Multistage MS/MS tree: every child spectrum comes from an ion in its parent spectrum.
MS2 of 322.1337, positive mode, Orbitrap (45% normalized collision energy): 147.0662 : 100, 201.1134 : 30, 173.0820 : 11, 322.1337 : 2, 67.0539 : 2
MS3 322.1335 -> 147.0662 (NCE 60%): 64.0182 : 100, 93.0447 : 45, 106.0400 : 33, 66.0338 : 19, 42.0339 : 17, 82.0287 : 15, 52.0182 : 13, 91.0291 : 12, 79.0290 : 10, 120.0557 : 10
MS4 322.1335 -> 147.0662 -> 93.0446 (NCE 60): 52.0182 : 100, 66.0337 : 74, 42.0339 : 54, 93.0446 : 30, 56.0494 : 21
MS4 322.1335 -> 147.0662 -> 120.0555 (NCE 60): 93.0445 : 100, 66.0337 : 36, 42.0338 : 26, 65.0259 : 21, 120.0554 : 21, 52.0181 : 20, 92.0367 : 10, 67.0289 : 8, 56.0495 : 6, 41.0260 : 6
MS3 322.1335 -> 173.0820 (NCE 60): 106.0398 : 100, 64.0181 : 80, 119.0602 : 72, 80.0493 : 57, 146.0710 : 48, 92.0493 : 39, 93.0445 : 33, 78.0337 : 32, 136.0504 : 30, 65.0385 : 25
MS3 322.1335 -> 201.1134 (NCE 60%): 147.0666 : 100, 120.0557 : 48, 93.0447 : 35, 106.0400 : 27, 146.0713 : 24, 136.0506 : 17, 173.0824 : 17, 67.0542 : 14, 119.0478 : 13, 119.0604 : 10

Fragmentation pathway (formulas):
C14H20N5O2S+ -(C7H13NO2S)-> C7H7N4+ -(C2H2N2)-> C5H5N2+
C14H20N5O2S+ -(C7H13NO2S)-> C7H7N4+ -(CHN)-> C6H6N3+
C14H20N5O2S+ -(C5H11NO2S)-> C9H9N4+
C14H20N5O2S+ -(C3H7NO2S)-> C11H13N4+
1. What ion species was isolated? [M+H]+
2. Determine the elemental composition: C14H19N5O2S
3. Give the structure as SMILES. O=S(=O)(NC1CCN(c2nccn3nccc23)CC1)C1CC1
